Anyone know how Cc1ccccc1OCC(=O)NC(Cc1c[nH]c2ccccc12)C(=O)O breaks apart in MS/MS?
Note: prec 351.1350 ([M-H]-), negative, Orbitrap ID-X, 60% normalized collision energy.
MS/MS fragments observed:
107.0493 100 C7H7O-
116.0496 11 C8H6N-
106.0652 5 C7H8N-
114.0186 4 C4H4NO3-
74.0240 4 C2H4NO2-
41.9979 4 CNO-
72.0083 4 C2H2NO2-
142.0649 4 C10H8N-
157.0758 3 C10H9N2-
84.0082 2 C3H2NO2-
130.0651 2 C9H8N-
